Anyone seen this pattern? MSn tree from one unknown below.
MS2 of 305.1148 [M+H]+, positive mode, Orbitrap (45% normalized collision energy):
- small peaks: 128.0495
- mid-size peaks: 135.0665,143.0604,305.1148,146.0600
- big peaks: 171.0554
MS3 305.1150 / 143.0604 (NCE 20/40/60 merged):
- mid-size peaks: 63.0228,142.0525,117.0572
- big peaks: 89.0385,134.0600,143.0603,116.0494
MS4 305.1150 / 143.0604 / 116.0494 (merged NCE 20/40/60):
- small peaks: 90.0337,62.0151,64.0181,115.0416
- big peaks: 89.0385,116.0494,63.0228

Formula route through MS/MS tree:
C16H13N6O+, minus C7H6N4O gives C9H7N2+, minus CHN gives C8H6N+
formula: C16H12N6O
smiles: Cc1nnc2ccc(C(=O)Nc3cccc4ncccc34)nn12
